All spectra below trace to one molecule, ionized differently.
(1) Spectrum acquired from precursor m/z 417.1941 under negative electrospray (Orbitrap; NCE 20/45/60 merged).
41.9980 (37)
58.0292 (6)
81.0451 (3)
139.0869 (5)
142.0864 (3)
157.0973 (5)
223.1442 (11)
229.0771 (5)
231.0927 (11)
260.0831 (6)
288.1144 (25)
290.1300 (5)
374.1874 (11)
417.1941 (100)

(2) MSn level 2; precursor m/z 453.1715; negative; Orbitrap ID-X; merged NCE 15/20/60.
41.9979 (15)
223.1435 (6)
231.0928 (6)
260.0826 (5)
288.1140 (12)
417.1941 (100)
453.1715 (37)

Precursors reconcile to 418.2014 from 417.1941 as [M-H]-, 418.2021 from 453.1715 as [M+Cl]-.
- What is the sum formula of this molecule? C21H27FN4O4
- What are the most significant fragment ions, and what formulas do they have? from the [M-H]- precursor, 374.1874 C20H25FN3O3-; 223.1442 C12H19N2O2-; 157.0973 C7H13N2O2-; 58.0292 C2H4NO-; 41.9980 CNO-
- Structure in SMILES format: O=C(CN1CCC2(CC1)NC(=O)N(Cc1ccc(F)cc1)C2=O)NCC1CCCO1
